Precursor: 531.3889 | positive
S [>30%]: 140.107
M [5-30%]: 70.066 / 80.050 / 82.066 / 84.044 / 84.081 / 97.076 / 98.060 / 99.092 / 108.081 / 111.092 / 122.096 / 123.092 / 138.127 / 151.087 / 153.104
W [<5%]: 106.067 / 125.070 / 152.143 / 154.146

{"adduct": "[2M+H]+", "formula": "C13H23N5O", "fragments": "151.087 C8H11N2O+; 99.092 C5H11N2+; 84.081 C5H10N+", "smiles": "CC(C)CCn1cc(C(=O)N2CCNC(C)C2)nn1", "name": "3-methyl-1-[1-(3-methylbutyl)-1H-1,2,3-triazole-4-carbonyl]piperazine", "instrument": "Bruker timsTOF Pro 2", "collision_energy": "60 eV", "ccs": "256.1"}
